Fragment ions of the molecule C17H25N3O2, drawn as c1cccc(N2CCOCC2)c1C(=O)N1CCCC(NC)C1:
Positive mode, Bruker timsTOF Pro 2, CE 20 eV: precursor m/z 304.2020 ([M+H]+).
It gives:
**over 30%** 190.087,304.202
**5 to 30%** 144.082,286.192
